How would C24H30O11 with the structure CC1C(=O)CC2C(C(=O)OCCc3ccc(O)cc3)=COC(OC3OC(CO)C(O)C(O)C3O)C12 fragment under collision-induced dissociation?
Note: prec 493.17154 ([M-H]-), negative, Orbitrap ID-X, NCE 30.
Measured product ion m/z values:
> [87.00813, 11.0] "C3H3O3-"
> [123.04456, 8.7] "C7H7O2-"
> [167.07060, 4.5] "C9H11O3-"
> [207.06547, 19.7] "C11H11O4-"
> [211.06047, 9.9] "C10H11O5-"
> [331.11865, 100.0] "C18H19O6-"
> [373.11325, 6.1] "C16H21O10-"
